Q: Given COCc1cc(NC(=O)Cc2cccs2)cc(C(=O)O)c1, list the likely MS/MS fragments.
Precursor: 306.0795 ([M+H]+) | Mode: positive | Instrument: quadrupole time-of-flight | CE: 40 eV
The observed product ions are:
129.072 446
156.082 999
168.079 326
176.034 335
178.064 424
182.062 338
183.066 648
184.075 753
196.074 260
198.053 276
212.068 255
222.053 327
Ion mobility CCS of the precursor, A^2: 174.6
